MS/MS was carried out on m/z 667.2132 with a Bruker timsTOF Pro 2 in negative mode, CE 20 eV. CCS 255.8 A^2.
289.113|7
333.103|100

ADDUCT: [2M-H]-
FORMULA: C15H18N4O3S
FRAGMENTS: 333.103 C15H17N4O3S-; 289.113 C14H17N4OS-
GROUPS: carboxylic acid, amide, pyrazole, thiazole
SMILES: O=C(O)c1csc(CCNC(=O)c2ccnn2C2CCCC2)n1
